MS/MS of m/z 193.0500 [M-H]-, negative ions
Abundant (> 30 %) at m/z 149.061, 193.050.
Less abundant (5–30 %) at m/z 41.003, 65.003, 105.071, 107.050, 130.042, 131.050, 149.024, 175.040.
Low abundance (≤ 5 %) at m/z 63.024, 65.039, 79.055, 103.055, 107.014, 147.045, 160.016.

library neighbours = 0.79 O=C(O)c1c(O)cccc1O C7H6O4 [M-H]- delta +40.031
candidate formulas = C5H11ClN4O2 (+1.1 ppm), C10H10O4 (-3.3 ppm), C11H11FS (+3.7 ppm); 4 CHNOPSFCl formulas within 5 ppm
formula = C10H10O4
np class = Shikimates and Phenylpropanoids / Coumarins
name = 6-Hydroxymellein
smiles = CC1Cc2cc(O)cc(O)c2C(=O)O1
reported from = Lachnum papyraceum, Aspergillus terreus
instrument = Orbitrap ID-X, MSn scans merged into one pseudo-MS2
collision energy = stepped or merged NCE 20/40/45/60
